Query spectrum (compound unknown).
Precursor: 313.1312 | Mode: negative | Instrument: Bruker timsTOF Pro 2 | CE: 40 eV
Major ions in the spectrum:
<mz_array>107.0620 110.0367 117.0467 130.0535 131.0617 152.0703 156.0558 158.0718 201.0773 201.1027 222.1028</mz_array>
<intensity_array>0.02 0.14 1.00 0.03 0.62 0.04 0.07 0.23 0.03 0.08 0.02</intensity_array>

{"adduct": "[M-H]-", "formula": "C16H18N4O3", "name": "1-[2-(oxane-4-amido)phenyl]-1H-pyrazole-3-carboxamide", "smiles": "NC(=O)c1ccn(-c2ccccc2NC(=O)C2CCOCC2)n1"}
